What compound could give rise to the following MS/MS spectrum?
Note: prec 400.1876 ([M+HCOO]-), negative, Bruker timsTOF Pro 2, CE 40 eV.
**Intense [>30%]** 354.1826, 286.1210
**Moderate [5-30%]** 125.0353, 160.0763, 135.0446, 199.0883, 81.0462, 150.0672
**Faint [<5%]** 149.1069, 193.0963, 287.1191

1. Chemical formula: C20H25N3O3
2. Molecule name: 3-{4-[1-(1-cyclopropylethyl)-5-methyl-1H-pyrazole-3-carbonyl]morpholin-2-yl}phenol
3. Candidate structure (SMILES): Cc1cc(C(=O)N2CCOC(c3cccc(O)c3)C2)nn1C(C)C1CC1
